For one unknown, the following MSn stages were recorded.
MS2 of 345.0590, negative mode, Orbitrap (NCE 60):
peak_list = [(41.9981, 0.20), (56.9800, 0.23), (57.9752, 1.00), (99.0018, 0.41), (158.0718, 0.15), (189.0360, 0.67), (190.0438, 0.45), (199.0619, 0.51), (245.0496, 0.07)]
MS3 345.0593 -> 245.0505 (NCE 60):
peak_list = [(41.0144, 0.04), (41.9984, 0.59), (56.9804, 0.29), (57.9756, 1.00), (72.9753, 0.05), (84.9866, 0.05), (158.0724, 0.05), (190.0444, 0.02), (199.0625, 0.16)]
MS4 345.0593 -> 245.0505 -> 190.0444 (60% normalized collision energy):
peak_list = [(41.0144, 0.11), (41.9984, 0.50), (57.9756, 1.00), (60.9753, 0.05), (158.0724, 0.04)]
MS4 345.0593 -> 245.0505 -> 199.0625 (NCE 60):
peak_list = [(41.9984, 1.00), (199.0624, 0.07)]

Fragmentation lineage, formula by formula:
C14H13N6OS2- -(C3H4N2S)-> C11H9N4OS- -(C2HNO)-> C9H8N3S-
C14H13N6OS2- -(C3H4N2S)-> C11H9N4OS- -(CH2S)-> C10H7N4O-
Adduct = [M-H]-
Formula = C14H14N6OS2
Smiles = S(CC(=O)Nc1nccs1)c1nnc(-c2ccc(C)cc2)n1N
